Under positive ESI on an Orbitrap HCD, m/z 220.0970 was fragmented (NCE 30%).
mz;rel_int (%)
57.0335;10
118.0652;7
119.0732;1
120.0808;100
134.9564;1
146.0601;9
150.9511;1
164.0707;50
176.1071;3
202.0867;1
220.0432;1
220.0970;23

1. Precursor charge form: [M+H]+
2. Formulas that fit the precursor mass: C12H13NO3 (+0.8 ppm), C10H15F2NS (+1.8 ppm), C9H14FNO4 (-4.4 ppm), C7H14ClN5O (+4.7 ppm)
3. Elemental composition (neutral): C12H13NO3
4. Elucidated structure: CCC(=O)N1CCc2cc(C(=O)O)ccc21
5. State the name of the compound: 1-Propionylindoline-5-carboxylic acid
